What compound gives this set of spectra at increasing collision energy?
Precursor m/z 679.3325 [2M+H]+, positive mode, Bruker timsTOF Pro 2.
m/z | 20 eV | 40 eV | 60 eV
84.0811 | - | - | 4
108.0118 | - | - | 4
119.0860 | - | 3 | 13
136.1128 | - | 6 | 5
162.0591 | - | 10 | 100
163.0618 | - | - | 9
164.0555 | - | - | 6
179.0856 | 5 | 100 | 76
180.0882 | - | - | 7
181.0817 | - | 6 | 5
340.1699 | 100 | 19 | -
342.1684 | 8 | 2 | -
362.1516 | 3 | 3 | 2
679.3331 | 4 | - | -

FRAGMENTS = 162.0591 C6H12NO2S+, 119.0860 C9H11+
FORMULA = C16H25N3O3S
SMILES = N(C(=O)NCCc1ccccc1C)C1CCCN(S(C)(=O)=O)C1
